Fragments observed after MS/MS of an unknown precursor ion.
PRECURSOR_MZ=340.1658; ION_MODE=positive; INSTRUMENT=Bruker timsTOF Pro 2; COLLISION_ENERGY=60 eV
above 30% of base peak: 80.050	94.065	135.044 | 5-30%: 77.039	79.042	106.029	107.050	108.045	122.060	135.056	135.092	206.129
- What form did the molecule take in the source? [M+H]+
- Which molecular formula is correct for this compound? C19H21N3O3
- Putative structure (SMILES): Cc1ccc(C(=O)NC2CCN(C(=O)c3ccncc3)CC2)c(O)c1
- Structure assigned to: 2-hydroxy-4-methyl-N-[1-(pyridine-4-carbonyl)piperidin-4-yl]benzamide
